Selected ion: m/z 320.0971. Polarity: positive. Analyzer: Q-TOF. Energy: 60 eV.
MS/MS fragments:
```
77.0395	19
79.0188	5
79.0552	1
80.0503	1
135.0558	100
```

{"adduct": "[M+H]+", "neutral_mass": "319.0888", "formula": "C16H15ClFN3O", "rdbe": "10", "groups": "amide; benzene ring; pyrazole; aryl fluoride; aryl chloride", "smiles": "O=C(c1cc2n(n1)CCC2)N1CCc2c(Cl)cc(F)cc2C1"}
